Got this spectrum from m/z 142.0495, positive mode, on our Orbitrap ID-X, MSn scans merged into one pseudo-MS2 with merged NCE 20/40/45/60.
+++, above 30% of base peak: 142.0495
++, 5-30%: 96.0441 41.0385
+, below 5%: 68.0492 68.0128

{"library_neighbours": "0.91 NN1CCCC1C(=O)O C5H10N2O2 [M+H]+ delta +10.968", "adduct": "[M+H]+", "candidate_formulas": "C4H9F2NS (-1.1 ppm), C6H7NO3 (-2.6 ppm)", "formula": "C6H7NO3", "smiles": "CCc1nc(C(=O)O)co1"}
